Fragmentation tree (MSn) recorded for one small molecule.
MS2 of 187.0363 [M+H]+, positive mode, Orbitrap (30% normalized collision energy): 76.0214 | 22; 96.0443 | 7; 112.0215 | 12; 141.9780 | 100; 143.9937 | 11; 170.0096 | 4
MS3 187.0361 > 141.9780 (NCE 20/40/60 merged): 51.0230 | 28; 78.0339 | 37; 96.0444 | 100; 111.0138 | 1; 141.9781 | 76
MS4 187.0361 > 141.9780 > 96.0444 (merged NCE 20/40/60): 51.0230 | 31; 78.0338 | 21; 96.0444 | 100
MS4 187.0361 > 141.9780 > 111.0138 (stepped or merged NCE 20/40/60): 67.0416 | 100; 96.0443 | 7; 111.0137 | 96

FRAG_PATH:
C7H11N2S2+ -(C2H7N)-> C5H4NS2+
1. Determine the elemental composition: C7H10N2S2
2. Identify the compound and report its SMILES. NCCSSc1ccccn1
